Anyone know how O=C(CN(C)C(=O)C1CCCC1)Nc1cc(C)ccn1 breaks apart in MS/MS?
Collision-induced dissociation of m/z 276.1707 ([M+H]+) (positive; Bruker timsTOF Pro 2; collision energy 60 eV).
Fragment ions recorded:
<mz>65.039 67.054 69.070 92.050 94.065 109.076 121.077 124.040 126.055 149.072 168.103</mz>
<intensity>9 3 77 100 4 92 45 3 3 20 15</intensity>
